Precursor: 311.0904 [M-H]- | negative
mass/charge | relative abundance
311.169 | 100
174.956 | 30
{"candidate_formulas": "C9H15F3N6OS (-1.1 ppm), C14H12N6O3 (+1.9 ppm), C12H14F2N6S (+2.6 ppm), C13H17ClN4O3 (-4.0 ppm), C10H16F3N4O2P (+4.4 ppm); 31 CHNOPSFCl formulas within 5 ppm", "formula": "C14H12N6O3", "instrument": "Orbitrap ID-X", "collision_energy": "NCE 20%"}
